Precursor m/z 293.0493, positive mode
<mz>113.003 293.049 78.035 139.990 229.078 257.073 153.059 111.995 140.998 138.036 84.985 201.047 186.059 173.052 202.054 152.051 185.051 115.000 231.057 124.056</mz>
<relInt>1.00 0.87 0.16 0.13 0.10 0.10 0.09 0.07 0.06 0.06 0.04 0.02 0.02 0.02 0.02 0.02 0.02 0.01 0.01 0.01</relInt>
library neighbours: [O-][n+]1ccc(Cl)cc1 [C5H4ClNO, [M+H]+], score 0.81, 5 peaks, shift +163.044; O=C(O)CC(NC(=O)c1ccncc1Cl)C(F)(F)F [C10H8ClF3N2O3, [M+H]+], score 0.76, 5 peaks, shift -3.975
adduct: [M+H]+
candidate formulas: C6H12Cl2F2N6O (+0.9 ppm), C14H10ClFN2O2 (+1.8 ppm), C8H11F3O8 (+4.9 ppm), C7H12F4N4S2 (-6.6 ppm); 65 CHNOPSFCl formulas within 10 ppm
formula: C14H10ClFN2O2
precursor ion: C14H11ClFN2O2+
fragments: 257.073 C14H10FN2O2+, 229.078 C13H10FN2O+, 139.990 C6H3ClNO+
smiles: c1(F)ccc2c(c1)N(C(=O)c1ccncc1Cl)CCO2
instrument: Bruker timsTOF Pro 2
collision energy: 20/40/60 eV combined
ccs: 162.4
